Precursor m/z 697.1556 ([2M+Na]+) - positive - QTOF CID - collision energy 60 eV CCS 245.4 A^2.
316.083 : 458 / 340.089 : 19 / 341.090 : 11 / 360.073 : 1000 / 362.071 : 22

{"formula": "C15H16ClN3O4", "precursor_ion": "C30H32Cl2N6NaO8+"}
